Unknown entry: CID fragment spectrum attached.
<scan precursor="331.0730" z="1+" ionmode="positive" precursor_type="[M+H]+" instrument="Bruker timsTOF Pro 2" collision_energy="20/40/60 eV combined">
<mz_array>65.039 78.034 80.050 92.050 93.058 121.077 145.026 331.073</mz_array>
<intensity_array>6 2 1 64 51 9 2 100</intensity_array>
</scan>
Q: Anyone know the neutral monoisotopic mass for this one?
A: 330.0650
Q: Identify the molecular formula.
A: C14H13F3N2O2S
Q: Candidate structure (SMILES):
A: CN(Cc1ccccn1)S(=O)(=O)c1ccc(C(F)(F)F)cc1
